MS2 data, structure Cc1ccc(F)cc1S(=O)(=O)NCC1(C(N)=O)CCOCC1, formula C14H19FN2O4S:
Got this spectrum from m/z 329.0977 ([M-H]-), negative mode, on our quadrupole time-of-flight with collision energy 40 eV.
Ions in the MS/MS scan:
128.071 : 999; 188.019 : 739; 126.056 : 334; 98.061 : 194; 329.097 : 157; 173.008 : 144; 110.061 : 121; 217.045 : 115
Ion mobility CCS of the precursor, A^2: 171.4
